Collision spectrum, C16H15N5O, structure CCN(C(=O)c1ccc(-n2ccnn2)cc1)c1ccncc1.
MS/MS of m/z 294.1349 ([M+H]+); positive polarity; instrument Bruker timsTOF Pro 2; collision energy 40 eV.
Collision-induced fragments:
143.061	100
103.042	40	C7H5N+
144.045	23	C9H6NO+
116.050	21	C8H6N+
89.039	8	C7H5+
104.026	6
123.092	3	C7H11N2+
75.024	2	C6H3+
76.031	2	C6H4+
Ion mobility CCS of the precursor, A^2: 175.8
